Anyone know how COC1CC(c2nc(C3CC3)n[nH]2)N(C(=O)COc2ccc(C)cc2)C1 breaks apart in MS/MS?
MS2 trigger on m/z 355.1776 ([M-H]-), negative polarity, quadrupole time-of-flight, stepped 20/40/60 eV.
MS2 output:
-----
106.0418=2 C5H4N3-
106.0662=7 C7H8N-
107.0500=100 C7H7O-
148.0880=5 C8H10N3-
158.0728=2 C9H8N3-
173.0831=5 C9H9N4-
175.0990=5 C9H11N4-
207.1251=19 C10H15N4O-
247.1201=11 C12H15N4O2-
323.1513=5 C18H19N4O2-
355.1772=67 C19H23N4O3-
-----
